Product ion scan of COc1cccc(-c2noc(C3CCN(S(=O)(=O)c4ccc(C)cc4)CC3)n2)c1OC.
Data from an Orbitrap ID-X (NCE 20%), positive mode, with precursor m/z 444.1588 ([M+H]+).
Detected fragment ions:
intense (over 30%): 184.0428 / 238.0898 / 266.0848. moderate (5 to 30%): 444.1586. faint (up to 5%): 126.0548 / 155.0163 / 179.0816.
